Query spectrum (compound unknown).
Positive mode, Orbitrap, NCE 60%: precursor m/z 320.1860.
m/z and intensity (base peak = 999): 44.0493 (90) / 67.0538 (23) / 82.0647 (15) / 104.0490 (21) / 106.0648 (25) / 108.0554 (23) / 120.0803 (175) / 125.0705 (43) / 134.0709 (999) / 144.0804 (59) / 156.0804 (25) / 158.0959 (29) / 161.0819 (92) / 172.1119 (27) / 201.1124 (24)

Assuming [M+H]+, what neutral mass results? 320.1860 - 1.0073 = 319.1787 Da.
Within 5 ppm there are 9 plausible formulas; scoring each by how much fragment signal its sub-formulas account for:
C11H25N7O2S -1.0 ppm, 25%
C18H25NO4 +1.1 ppm, 29%
C16H27F2NOS +1.8 ppm, 20%
C19H21N5 -3.0 ppm, 97%
C12H26N5O3P +4.4 ppm, 24%
Result: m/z 134.0709 explained (C7H8N3+, C19H21N5); not explained (C18H25NO4).
Most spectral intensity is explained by C19H21N5; it sits at -3.0 ppm with RDBE 12.
Product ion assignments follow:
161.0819 C8H9N4+, loss of C11H13N
134.0709 C7H8N3+, loss of C12H14N2
44.0493 C2H6N+, loss of C17H16N4
We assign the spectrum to 1-[4-(2,6-Dimethylpyrimidin-4-yl)piperazin-1-yl]isoquinoline, formula C19H21N5, SMILES Cc1cc(N2CCN(c3nccc4ccccc34)CC2)nc(C)n1.
